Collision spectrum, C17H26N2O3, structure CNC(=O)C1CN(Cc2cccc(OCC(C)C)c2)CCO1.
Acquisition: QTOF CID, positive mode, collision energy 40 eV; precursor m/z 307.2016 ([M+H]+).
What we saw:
107.050 999 C7H7O+
163.112 184 C11H15O+
79.055 171 C6H7+
77.039 159 C6H5+
93.070 100 C7H9+
91.055 55 C7H7+
105.070 52 C8H9+
107.086 44 C8H11+
